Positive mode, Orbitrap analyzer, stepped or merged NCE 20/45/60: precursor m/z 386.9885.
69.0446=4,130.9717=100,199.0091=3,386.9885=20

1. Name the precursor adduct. [M+H]+
2. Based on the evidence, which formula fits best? C16H13Cl3N2OS
3. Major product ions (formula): 130.9717 C5H4ClS+, 69.0446 C3H5N2+
4. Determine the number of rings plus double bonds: 10
5. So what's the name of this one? Tioconazole
6. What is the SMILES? Clc1ccc(C(Cn2ccnc2)OCc2ccsc2Cl)c(Cl)c1
